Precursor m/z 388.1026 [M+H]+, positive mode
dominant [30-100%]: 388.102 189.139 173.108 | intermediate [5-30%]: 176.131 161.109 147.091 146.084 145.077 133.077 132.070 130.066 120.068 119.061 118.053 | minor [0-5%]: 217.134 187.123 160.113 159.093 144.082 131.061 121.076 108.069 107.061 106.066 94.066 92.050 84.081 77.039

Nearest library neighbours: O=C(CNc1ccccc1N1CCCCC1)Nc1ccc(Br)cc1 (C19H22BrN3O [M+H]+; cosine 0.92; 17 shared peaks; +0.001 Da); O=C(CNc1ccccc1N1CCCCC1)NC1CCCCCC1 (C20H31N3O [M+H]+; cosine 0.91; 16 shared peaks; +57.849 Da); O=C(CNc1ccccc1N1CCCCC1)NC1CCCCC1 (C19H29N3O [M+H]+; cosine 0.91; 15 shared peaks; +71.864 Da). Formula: C19H22BrN3O. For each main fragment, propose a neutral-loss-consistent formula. 189.139 C12H17N2+, 173.108 C11H13N2+, 146.084 C9H10N2+, 145.077 C9H9N2+, 133.077 C8H9N2+, 120.068 C7H8N2+, 119.061 C7H7N2+, 118.053 C7H6N2+. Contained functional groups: amide, aniline nitrogen, benzene ring, piperidine, aryl bromide. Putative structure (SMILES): c1cccc(NC(=O)CNc2ccccc2N2CCCCC2)c1Br. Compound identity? N-(2-bromophenyl)-2-{[2-(piperidin-1-yl)phenyl]amino}acetamide. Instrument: Bruker timsTOF Pro 2. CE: 20/40/60 eV combined. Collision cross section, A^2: 181.3.
